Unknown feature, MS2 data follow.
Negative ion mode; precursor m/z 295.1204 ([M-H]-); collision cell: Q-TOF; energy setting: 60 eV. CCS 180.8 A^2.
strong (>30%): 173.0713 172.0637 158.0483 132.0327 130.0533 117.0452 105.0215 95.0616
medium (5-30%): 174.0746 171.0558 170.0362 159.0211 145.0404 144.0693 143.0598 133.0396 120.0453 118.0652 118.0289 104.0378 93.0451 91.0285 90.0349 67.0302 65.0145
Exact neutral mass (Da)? 296.1273. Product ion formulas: 173.0713 C10H9N2O-, 172.0637 C10H8N2O-, 158.0483 C9H6N2O-, 132.0327 C7H4N2O-, 130.0533 C8H6N2-, 117.0452 C7H5N2-, 104.0378 C6H4N2-, 95.0616 C5H7N2-. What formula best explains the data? C16H16N4O2. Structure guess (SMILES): CCn1cc(C(=O)Nc2ccc3nc(C4CC4)oc3c2)cn1.
